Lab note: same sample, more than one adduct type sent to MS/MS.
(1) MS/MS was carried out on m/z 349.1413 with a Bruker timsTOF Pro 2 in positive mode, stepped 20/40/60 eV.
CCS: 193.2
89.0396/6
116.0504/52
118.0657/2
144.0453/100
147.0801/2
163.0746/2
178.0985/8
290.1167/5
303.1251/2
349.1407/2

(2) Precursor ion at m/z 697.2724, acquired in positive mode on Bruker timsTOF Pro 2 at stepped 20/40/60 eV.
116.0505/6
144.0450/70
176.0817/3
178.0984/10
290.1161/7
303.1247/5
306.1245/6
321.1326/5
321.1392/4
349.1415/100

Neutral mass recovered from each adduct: 348.1340 from 349.1413 as [M+H]+, 348.1326 from 697.2724 as [2M+H]+.
Determine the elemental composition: C18H16N6O2
Note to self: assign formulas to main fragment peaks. from the [2M+H]+ precursor, 349.1415 C18H17N6O2+; 144.0450 C9H6NO+; 116.0505 C8H6N+
Please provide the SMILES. COc1ccc(NC(=O)c2ccc3cc[nH]c3c2)cc1-n1nnnc1C
